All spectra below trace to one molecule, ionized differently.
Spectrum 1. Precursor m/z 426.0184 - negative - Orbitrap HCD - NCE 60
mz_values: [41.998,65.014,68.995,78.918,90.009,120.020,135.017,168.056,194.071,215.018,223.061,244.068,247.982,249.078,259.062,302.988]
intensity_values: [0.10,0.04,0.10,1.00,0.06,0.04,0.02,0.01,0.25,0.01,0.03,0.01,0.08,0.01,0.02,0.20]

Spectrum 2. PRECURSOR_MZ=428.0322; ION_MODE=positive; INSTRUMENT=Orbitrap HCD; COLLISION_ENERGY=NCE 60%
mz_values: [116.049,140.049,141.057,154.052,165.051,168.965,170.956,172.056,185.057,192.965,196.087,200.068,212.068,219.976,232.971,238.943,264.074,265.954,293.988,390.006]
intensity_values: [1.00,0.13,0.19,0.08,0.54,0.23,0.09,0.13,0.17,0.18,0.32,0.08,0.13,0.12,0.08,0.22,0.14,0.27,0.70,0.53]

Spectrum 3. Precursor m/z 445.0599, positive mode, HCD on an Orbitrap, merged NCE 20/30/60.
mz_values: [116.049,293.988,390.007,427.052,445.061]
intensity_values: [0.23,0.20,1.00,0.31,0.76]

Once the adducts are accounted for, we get 427.0257 from 426.0184 as [M-H]-, 427.0249 from 428.0322 as [M+H]+, 427.0261 from 445.0599 as [M+NH4]+.
FORMULA: C16H13BrF3N5O
FRAGMENTS: from the [M+H]+ precursor, 265.954 C7H4BrF3N3+; 238.943 C6H3BrF3N2+; 185.057 C10H8F3+; 165.051 C10H7F2+; 116.049 C8H6N+
NAME: 3-bromo-N-(cyanomethyl)-5-phenyl-7-(trifluoromethyl)-4,5,6,7-tetrahydropyrazolo[1,5-a]pyrimidine-2-carboxamide
SMILES: N#CCNC(=O)c1nn2c(c1Br)NC(c1ccccc1)CC2C(F)(F)F
